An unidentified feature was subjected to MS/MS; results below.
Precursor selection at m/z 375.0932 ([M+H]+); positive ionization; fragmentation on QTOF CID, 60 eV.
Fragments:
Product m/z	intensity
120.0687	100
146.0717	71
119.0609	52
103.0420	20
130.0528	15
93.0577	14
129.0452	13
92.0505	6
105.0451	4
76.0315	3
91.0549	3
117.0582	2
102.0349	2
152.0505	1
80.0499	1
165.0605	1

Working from [M+H]+: M = 375.0932 - 1.0073 = 374.0859 Da.
The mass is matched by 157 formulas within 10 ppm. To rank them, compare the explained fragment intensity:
C17H13ClF2N6 +0.3 ppm, 100%
C16H14N4O7 -0.9 ppm, 100%
C17H15FN4O3S +2.8 ppm, 100%
Both C17H15FN4O3S and C16H14N4O7 annotate the same product ions, yet the formula is C17H15FN4O3S (+2.8 ppm, RDBE 12).
Given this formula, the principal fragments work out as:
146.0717 C8H8N3+, loss of C9H8FNO3S
130.0528 C8H6N2+, loss of C9H10FN2O3S
129.0452 C8H5N2+, loss of C9H11FN2O3S
119.0609 C7H7N2+, loss of C10H9FN2O3S
Cleaved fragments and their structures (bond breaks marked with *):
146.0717 *Nc1cc2[nH]ncc2cc1C
130.0528 *c1cc2[nH]ncc2cc1C
129.0452 *c1cc2[nH]ncc2cc1C
119.0609 *c1cc2cn[nH]c2cc1*
Candidate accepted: Cc1cc2cn[nH]c2cc1NS(=O)(=O)c1cc2c(cc1F)NC(=O)CC2, C17H15FN4O3S.
